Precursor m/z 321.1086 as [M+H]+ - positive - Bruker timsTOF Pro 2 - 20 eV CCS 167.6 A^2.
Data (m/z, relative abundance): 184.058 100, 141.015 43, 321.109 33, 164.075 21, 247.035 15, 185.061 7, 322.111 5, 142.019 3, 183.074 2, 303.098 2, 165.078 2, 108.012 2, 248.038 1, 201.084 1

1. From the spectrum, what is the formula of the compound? C13H18F2N2O3S
2. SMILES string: CCCCS(=O)(=O)NCCNC(=O)c1c(F)cccc1F
